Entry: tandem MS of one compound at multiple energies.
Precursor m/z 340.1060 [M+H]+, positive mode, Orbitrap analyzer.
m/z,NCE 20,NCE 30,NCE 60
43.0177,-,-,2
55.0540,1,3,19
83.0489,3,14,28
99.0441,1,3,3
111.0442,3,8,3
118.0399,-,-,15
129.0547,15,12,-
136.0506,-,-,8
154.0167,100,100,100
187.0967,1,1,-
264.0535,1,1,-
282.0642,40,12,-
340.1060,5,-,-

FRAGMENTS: 282.0642 C12H13ClN3O3+; 154.0167 C6H5ClN3+; 129.0547 C6H9O3+; 118.0399 C6H4N3+; 83.0489 C5H7O+; 55.0540 C4H7+
FORMULA: C15H18ClN3O4
SMILES: CC1(C)OC2C(n3ccc4c(Cl)ncnc43)OC(CO)C2(C)O1
